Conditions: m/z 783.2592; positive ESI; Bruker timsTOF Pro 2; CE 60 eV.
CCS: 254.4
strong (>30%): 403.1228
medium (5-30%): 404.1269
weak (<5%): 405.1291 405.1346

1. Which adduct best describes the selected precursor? [2M+Na]+
2. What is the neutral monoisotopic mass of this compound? 380.1348
3. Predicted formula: C19H19F3N2O3
